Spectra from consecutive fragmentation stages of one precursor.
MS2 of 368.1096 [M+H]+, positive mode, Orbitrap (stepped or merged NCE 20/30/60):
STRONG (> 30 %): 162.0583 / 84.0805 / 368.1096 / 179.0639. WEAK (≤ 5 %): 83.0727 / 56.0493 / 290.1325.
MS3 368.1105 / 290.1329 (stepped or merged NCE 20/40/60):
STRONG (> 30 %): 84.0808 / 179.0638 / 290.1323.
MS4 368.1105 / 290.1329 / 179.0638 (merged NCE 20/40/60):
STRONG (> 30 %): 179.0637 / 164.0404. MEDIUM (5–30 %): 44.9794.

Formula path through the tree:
C16H22N3O3S2+, minus CH2O2S gives C15H20N3OS+, minus C6H9NO gives C9H11N2S+
- Elemental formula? C16H21N3O3S2
- Elucidated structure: Cc1cc(C)c2sc(NC(=O)C3CCCCN3S(C)(=O)=O)nc2c1
